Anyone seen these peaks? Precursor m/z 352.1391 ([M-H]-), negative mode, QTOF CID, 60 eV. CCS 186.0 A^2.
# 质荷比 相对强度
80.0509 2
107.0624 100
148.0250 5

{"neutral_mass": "353.1463", "candidate_formulas": "C16H18F3N5O (+0.1 ppm), C13H25ClFN5OS (+3.2 ppm), C13H19N7O5 (+4.6 ppm), C14H20FN7OS (+8.4 ppm); 55 CHNOPSFCl formulas within 10 ppm", "formula": "C16H18F3N5O", "name": "1-(4-methylpyridin-3-yl)-3-{[2-(trifluoromethyl)-5H,6H,7H,8H-imidazo[1,2-a]pyridin-6-yl]methyl}urea", "smiles": "C1C(CNC(=O)Nc2cnccc2C)CCc2nc(C(F)(F)F)cn21"}
